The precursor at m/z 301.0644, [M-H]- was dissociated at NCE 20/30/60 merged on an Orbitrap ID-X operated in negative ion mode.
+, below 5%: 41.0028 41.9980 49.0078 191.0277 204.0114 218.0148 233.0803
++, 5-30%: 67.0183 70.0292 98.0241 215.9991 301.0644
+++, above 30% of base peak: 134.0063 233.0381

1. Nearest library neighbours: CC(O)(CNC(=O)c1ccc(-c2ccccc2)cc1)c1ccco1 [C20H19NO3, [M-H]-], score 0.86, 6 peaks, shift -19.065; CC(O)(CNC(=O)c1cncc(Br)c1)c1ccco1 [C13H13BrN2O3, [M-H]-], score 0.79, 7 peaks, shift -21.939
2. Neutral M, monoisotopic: 302.0725
3. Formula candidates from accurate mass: C18H10F4 (-0.6 ppm), C9H17Cl2FN4O2 (+1.4 ppm), C15H14N2O3S (-2.8 ppm), C7H16ClFN6O2S (-3.7 ppm); 28 CHNOPSFCl formulas within 5 ppm
4. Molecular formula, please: C15H14N2O3S
5. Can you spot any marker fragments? 41.9980 = cyanate
6. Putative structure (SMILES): CC(O)(CNC(=O)c1ccc2ncsc2c1)c1ccco1
